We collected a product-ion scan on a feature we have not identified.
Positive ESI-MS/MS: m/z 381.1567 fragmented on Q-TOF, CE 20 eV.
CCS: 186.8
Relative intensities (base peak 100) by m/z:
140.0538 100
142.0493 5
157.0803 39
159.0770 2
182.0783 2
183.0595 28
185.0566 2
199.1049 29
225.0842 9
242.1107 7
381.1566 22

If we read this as [M+H]+, the neutral should be 381.1567 - 1.0073 = 380.1494 Da.
Formula: C18H22F2N4OS, +3.1 ppm, RDBE 9 (one of 108 candidates at 10 ppm).
Working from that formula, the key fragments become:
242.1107 C11H14F2N3O+, loss of C7H9NS
225.0842 C11H11F2N2O+, loss of C7H12N2S
199.1049 C10H13F2N2+, loss of C8H10N2OS
183.0595 C8H11N2OS+, loss of C10H12F2N2
Q: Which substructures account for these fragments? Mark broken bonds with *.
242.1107 *NC(=O)NC1CCN(c2c(F)cccc2F)C1
225.0842 *C(=O)NC1CCN(c2c(F)cccc2F)C1
199.1049 *NC1CCN(c2c(F)cccc2F)C1
183.0595 *C(=O)NC(C)(C)c1nc(C)cs1
Compound: 1-[1-(2,6-difluorophenyl)pyrrolidin-3-yl]-3-[2-(4-methyl-1,3-thiazol-2-yl)propan-2-yl]urea. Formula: C18H22F2N4OS. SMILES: Cc1csc(C(C)(C)NC(=O)NC2CCN(c3c(F)cccc3F)C2)n1.
